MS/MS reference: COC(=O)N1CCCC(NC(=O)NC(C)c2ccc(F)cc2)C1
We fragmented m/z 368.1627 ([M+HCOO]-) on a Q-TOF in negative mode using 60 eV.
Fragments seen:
strong (>30%): 95.0302 125.0718
medium (5-30%): 149.0294
CCS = 191.7
